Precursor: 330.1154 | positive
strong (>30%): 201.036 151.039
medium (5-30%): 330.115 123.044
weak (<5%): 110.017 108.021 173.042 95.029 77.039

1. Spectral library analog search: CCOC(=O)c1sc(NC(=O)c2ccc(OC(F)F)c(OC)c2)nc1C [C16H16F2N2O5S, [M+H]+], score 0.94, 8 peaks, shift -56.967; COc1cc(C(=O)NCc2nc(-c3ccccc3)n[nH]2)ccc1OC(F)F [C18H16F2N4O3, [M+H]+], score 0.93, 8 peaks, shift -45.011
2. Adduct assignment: [M+H]+
3. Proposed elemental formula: C15H17F2NO5
4. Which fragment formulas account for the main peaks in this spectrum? 201.036 C9H7F2O3+, 151.039 C8H7O3+, 123.044 C7H7O2+
5. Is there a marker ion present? 77.039 = phenyl
6. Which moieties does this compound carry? carboxylic acid, amide, methoxy, benzene ring, piperidine
7. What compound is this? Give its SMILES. COc1cc(C(=O)N2CCC(C(=O)O)CC2)ccc1OC(F)F
8. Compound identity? 1-[4-(difluoromethoxy)-3-methoxybenzoyl]piperidine-4-carboxylic acid
9. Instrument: Bruker timsTOF Pro 2
10. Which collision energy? stepped 20/40/60 eV
11. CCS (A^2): 175.1
